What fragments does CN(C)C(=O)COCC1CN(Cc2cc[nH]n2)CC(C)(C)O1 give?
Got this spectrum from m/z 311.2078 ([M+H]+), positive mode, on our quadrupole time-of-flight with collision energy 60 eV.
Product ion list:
80.0501: 8, 81.0456: 100, 82.0656: 5, 84.0816: 37, 86.0603: 20, 87.0678: 5, 91.0546: 4, 93.0575: 5, 94.0657: 6, 95.0606: 5, 104.0711: 20, 107.0608: 7, 108.0811: 7, 128.1077: 5, 135.0918: 9, 146.0820: 4
